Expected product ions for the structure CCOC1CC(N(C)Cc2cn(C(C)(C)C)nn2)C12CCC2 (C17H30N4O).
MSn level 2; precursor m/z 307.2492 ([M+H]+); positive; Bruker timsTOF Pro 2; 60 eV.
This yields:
[77.0394, 100] <C6H5+>, [91.0547, 80] <C7H7+>, [94.0654, 24] <C6H8N+>, [83.0493, 17] <C5H7O+>, [93.0704, 17] <C7H9+>, [108.0813, 11] <C7H10N+>, [80.0501, 10], [79.0545, 7] <C6H7+>, [122.0972, 4] <C8H12N+>, [109.0766, 4] <C6H9N2+>, [81.0705, 4] <C6H9+>, [82.0405, 4] <C3H4N3+>, [95.0732, 4] <C6H9N+>, [82.0654, 4], [120.0819, 3] <C8H10N+>, [96.0812, 3] <C6H10N+>, [111.0812, 3] <C7H11O+>, [95.0613, 3] <C5H7N2+>, [67.0549, 3] <C5H7+>, [109.0896, 3] <C7H11N+>
